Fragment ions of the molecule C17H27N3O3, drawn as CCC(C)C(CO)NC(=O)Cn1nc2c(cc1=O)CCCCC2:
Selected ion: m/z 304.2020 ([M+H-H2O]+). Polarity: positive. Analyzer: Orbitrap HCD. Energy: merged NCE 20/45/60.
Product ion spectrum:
304.2019:1000
177.1024:710
204.1132:456
55.0541:173
149.1072:106
150.0914:86
195.1128:32
83.0854:30
